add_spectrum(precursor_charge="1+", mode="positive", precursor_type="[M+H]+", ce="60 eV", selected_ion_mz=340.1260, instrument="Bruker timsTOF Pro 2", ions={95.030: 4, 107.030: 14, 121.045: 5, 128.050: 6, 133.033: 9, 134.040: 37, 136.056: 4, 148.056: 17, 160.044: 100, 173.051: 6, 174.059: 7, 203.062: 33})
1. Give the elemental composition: C19H15F2N3O
2. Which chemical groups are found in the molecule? amide; benzene ring; pyrazole; aryl fluoride
3. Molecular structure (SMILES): Cc1cc(C(=O)N2CCc3cc(F)ccc32)nn1-c1ccc(F)cc1
4. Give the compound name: 5-fluoro-1-[1-(4-fluorophenyl)-5-methyl-1H-pyrazole-3-carbonyl]-2,3-dihydro-1H-indole
